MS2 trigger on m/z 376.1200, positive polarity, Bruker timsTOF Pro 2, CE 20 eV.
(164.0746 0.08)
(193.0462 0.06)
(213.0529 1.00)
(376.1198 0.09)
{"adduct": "[M+H]+", "neutral_mass": "375.1116", "candidate_formulas": "C17H20F3NO3S (+3.0 ppm), C15H22F5NS2 (+3.6 ppm), C14H20Cl2FN7 (-3.7 ppm); 106 CHNOPSFCl formulas within 10 ppm", "formula": "C17H20F3NO3S", "fragments": "213.0529 C11H8F3O+, 193.0462 C11H7F2O+, 164.0746 C6H14NO2S+", "rdbe": "7", "smiles": "CCN(C(=O)C1CC1c1ccccc1C(F)(F)F)C1CCS(=O)(=O)C1"}
